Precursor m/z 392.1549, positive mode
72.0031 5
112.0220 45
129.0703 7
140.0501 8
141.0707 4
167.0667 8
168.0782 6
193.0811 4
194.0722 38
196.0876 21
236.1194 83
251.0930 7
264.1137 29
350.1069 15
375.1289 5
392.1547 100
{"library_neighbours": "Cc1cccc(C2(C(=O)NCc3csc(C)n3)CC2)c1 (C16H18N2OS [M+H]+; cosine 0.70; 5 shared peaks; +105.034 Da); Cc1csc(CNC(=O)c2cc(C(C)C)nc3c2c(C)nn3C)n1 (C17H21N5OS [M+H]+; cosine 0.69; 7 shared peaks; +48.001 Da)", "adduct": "[M+H]+", "formula": "C21H21N5OS", "groups": "amide; benzene ring; pyridine; pyrazole; thiazole", "smiles": "Cc1csc(CNC(=O)c2cc(-c3ccccc3)nc3c2cnn3C(C)C)n1", "instrument": "Bruker timsTOF Pro 2", "collision_energy": "stepped 20/40/60 eV", "ccs": "207.0"}
